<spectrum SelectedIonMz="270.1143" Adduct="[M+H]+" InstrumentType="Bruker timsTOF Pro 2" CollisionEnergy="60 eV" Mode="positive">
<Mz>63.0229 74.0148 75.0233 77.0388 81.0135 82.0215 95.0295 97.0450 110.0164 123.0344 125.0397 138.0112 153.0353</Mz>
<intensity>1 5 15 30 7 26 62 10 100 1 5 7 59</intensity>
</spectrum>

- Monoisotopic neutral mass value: 269.1063
- Possible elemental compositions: C10H17F2NO5 (-1.7 ppm), C13H16FNO4 (+2.6 ppm), C9H15N7OS (+4.3 ppm), C13H19NO3S (-5.7 ppm), C10H20FNO4S (-10.0 ppm); 20 CHNOPSFCl formulas within 10 ppm
- Best-fit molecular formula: C13H16FNO4
- Precursor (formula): C13H17FNO4+
- Output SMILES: COc1ccc(C(=O)NC(C)C(C)C(=O)O)c(F)c1
